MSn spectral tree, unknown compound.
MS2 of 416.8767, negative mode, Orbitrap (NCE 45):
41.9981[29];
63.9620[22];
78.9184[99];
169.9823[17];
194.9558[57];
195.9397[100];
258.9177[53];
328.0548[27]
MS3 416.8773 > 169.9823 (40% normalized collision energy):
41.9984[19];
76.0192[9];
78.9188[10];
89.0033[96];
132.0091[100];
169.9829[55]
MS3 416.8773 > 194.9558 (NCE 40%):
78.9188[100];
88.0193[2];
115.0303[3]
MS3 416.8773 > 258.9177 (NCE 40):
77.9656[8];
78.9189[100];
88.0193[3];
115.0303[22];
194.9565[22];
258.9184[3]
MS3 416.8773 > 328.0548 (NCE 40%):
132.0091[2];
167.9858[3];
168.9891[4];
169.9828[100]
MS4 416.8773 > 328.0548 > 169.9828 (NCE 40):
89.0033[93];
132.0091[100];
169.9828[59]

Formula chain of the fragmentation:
C13H7BrClN2O3S2- -(C6H3ClOS)-> C7H4BrN2O2S-
1. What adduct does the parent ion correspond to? [M-H]-
2. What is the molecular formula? C13H8BrClN2O3S2
3. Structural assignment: N#Cc1cc(Br)cc(S(=O)(=O)NC(=O)Cc2ccc(Cl)s2)c1
